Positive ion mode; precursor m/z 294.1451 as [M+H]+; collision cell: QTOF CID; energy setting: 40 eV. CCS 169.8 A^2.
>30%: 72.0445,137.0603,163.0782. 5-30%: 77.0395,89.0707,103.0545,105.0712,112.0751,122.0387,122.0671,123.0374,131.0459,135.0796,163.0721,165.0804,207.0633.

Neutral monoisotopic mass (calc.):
293.1376
Formula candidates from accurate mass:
C14H19N3O4 (+0.9 ppm), C15H20FN3S (+5.5 ppm), C12H16FN7O (-7.5 ppm); 20 CHNOPSFCl formulas within 10 ppm
From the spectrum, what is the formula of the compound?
C14H19N3O4
Assigned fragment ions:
163.0782 C10H11O2+; 137.0603 C8H9O2+; 72.0445 C3H6NO+
Rings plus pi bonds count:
7
Can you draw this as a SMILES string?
COc1cccc2c1OCC(NC(=O)NCCC(N)=O)C2
What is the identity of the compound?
3-{[(8-methoxy-3,4-dihydro-2H-1-benzopyran-3-yl)carbamoyl]amino}propanamide
